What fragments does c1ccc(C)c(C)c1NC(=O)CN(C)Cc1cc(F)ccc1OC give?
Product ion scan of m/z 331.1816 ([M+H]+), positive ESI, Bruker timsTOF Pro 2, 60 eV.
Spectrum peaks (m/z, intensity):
          MZ     Relative          Ion
======================================
      83.029           22       C5H4F+
      89.039            2        C7H5+
      91.054            2        C7H7+
     109.045          100       C7H6F+
     111.060            4       C7H8F+
     139.056            5      C8H8FO+
